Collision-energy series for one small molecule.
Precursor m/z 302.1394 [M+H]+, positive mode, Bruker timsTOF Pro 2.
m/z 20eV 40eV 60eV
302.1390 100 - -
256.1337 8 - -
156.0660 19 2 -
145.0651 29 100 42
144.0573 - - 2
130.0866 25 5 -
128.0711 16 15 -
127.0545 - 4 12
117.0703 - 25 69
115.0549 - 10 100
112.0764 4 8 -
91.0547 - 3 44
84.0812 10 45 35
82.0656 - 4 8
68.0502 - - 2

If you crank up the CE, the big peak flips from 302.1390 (C17H20NO4+) to 115.0549 (C9H7+).
Formula	C17H19NO4
Smiles	C(C)(C(=O)N1CCC(C)(C(=O)O)C1)c1cc2ccccc2o1
